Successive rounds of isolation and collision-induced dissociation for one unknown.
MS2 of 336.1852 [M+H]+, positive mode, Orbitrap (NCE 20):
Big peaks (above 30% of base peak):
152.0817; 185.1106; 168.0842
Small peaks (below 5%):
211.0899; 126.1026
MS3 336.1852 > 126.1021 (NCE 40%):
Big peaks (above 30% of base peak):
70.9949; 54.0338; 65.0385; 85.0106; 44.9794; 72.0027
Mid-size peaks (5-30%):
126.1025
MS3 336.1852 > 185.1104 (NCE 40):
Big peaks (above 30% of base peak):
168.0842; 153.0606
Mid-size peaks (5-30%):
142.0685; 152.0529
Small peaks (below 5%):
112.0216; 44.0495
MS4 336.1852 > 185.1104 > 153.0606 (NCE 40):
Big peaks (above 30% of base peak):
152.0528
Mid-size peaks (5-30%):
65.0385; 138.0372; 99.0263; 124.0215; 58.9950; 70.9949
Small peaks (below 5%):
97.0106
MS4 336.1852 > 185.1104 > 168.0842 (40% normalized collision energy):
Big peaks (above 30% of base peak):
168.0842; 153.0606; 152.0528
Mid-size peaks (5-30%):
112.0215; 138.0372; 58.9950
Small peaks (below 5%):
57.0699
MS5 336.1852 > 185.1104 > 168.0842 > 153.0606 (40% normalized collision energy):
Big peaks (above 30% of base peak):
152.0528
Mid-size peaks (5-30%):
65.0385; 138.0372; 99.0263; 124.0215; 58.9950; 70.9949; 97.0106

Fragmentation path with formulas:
C16H26N5OS+ -(C10H14N2OS)-> C6H12N3+
C16H26N5OS+ -(C7H9N3O)-> C9H17N2S+ -(CH6N)-> C8H11NS+
C16H26N5OS+ -(C7H9N3O)-> C9H17N2S+ -(H3N)-> C9H14NS+ -(CH3)-> C8H11NS+
{"formula": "C16H25N5OS", "smiles": "CCc1cc(NC(=O)NC(C)c2nc(C(C)(C)C)cs2)n(C)n1", "name": "1-[1-(4-tert-butyl-1,3-thiazol-2-yl)ethyl]-3-(3-ethyl-1-methyl-1H-pyrazol-5-yl)urea"}
